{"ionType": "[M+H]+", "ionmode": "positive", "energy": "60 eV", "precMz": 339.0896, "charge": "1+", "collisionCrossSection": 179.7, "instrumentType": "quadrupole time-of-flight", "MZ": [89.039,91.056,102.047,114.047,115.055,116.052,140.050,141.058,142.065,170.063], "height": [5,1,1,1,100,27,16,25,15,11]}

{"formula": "C19H15ClN2O2", "smiles": "N#CC1(c2ccc(C(=O)N3CCOc4ccc(Cl)cc43)cc2)CC1"}
